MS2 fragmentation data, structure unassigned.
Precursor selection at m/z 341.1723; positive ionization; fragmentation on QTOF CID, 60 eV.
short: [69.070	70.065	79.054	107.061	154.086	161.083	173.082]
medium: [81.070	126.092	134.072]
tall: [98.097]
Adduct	[M+H]+
Formula	C17H20N6O2
Rdbe	11
Groups	lactam, pyrazole, pyrimidine
Smiles	c1c(C)nc2c(-c3noc(CN4CCCCCC4=O)n3)cnn2c1C
Name	1-[(3-{5,7-dimethylpyrazolo[1,5-a]pyrimidin-3-yl}-1,2,4-oxadiazol-5-yl)methyl]azepan-2-one
